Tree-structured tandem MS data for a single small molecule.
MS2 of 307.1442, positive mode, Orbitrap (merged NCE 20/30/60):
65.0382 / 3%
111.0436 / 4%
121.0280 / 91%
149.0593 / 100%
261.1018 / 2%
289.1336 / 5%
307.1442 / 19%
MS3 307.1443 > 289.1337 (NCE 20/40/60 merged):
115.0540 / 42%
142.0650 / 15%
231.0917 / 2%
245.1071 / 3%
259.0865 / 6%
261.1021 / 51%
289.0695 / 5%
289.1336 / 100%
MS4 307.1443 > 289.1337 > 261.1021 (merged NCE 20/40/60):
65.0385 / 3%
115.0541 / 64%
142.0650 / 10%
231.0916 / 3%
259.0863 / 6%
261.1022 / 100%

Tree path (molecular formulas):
C19H19N2O2+ -(H2O)-> C19H17N2O+ -(C2H4)-> C17H13N2O+
Precursor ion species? [M+H]+. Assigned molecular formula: C19H18N2O2. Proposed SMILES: Cc1ccc2cccc(NC(=O)c3ccc(OCC)cc3)c2n1. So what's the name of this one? 4-ethoxy-N-(2-methylquinolin-8-yl)benzamide.
